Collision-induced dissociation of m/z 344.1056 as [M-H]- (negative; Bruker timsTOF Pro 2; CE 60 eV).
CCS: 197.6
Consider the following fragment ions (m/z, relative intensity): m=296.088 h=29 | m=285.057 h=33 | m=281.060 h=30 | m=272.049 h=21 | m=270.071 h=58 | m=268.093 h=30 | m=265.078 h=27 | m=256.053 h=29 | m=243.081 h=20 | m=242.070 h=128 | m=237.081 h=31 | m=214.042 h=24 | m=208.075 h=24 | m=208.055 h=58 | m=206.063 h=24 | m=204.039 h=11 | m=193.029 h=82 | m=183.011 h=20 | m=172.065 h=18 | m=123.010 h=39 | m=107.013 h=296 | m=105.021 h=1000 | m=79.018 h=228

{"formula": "C19H20ClNO3", "smiles": "CCc1ccc(Cl)c(CC)c1NC(=O)c1ccc2c(c1)OCCO2"}
